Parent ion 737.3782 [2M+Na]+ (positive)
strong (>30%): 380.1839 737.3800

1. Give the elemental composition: C21H27NO4
2. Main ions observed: 380.1839 C21H27NNaO4+
3. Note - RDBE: 9
4. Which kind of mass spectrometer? Bruker timsTOF Pro 2
5. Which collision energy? 20 eV
6. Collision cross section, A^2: 270.2
